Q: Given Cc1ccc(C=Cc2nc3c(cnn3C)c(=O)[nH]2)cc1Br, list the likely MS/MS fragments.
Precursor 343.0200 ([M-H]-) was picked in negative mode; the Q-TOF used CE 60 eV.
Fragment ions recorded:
78.9190 100
326.9885 9
64.0070 7
248.0701 5
259.9829 5
79.0304 3
261.0759 3
90.0091 2
